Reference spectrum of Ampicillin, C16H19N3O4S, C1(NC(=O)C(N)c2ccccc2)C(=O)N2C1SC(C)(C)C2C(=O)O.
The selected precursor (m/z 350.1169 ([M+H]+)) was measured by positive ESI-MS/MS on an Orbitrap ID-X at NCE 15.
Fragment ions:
TALL, >30%:
106.065 [C7H8N+] / 160.042 [C6H10NO2S+] / 174.055 [C10H8NO2+] / 192.047 [C10H10NOS+]
MEDIUM, 5-30%:
350.116 [C16H20N3O4S+]
SHORT, <5%:
70.065 [C4H8N+] / 164.053 / 191.081 [C10H11N2O2+] / 211.071 [C9H11N2O4+] / 305.095 [C15H17N2O3S+] / 333.090 [C16H17N2O4S+]
